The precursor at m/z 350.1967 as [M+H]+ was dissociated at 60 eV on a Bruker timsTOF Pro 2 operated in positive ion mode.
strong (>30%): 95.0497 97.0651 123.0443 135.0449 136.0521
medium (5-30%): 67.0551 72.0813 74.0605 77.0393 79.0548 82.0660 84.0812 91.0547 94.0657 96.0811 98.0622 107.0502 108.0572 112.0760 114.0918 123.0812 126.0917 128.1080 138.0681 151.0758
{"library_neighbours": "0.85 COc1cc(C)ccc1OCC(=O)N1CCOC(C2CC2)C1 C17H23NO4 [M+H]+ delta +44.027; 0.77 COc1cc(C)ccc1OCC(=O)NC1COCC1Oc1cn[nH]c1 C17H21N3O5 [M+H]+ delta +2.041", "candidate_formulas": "C15H23F4N5 (+1.3 ppm), C19H27NO5 (+1.4 ppm), C12H24F5N5O (-1.9 ppm), C15H23N7O3 (+9.1 ppm); 30 CHNOPSFCl formulas within 10 ppm", "formula": "C19H27NO5", "smiles": "COc1cc(C)ccc1OCC(=O)N1CC(C)OC2(CCOCC2)C1", "name": "2-(2-methoxy-4-methylphenoxy)-1-{2-methyl-1,9-dioxa-4-azaspiro[5.5]undecan-4-yl}ethan-1-one"}
